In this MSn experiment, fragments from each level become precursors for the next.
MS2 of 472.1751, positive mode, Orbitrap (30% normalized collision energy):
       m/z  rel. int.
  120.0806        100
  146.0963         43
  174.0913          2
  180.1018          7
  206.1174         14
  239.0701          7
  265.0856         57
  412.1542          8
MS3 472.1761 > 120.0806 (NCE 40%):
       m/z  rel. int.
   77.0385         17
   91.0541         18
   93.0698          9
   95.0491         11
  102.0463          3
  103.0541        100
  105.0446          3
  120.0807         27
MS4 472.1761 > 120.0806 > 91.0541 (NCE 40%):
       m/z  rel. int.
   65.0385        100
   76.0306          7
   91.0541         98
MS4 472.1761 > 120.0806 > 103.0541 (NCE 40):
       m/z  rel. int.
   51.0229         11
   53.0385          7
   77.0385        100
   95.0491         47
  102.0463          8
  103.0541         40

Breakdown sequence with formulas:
C28H26NO6+ -(C20H16O6)-> C8H10N+ -(CH3N)-> C7H7+
C28H26NO6+ -(C20H16O6)-> C8H10N+ -(H3N)-> C8H7+
1. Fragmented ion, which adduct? [M+H]+
2. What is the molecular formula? C28H25NO6
3. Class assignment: Phenylpropanoids and polyketides / Neoflavonoids
4. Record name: EiM07-19709
5. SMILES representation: COC(=O)C(Cc1ccccc1)NC(=O)C(C)Oc1ccc2c(-c3ccccc3)cc(=O)oc2c1
